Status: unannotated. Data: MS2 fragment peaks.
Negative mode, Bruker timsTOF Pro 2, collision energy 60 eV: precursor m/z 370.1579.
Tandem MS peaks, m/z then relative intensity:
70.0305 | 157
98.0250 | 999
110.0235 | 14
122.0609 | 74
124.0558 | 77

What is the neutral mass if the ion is [M-H]-? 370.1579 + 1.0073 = 371.1652 Da.
Formula: C20H22FN3O3, +1.8 ppm, RDBE 11 (one of 71 candidates at 10 ppm).
Reading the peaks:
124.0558 C7H7FN-, loss of C13H14N2O3
122.0609 C7H8NO-, loss of C13H13FN2O2
98.0250 C4H4NO2-, loss of C16H17FN2O
70.0305 C3H4NO-, loss of C17H17FN2O2
Output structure Cc1cc(C)c(CNC(=O)C2CC(=O)N(c3ccc(C)c(F)c3)C2)c(=O)[nH]1, formula C20H22FN3O3.
